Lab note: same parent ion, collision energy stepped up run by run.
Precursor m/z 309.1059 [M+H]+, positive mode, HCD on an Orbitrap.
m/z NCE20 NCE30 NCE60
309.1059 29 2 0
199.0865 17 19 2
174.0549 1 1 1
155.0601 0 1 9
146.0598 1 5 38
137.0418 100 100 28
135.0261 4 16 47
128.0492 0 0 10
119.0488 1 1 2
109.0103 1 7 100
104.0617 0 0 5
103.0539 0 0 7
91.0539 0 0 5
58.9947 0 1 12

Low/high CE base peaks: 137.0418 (C8H9S+) / 109.0103 (C6H5S+).
Write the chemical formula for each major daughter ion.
199.0865 C12H11N2O+; 137.0418 C8H9S+; 135.0261 C8H7S+; 128.0492 C9H6N+; 109.0103 C6H5S+; 58.9947 C2H3S+
Give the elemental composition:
C18H16N2OS
Candidate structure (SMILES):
O=C(NCCSc1ccccc1)c1ccc2ccccc2n1
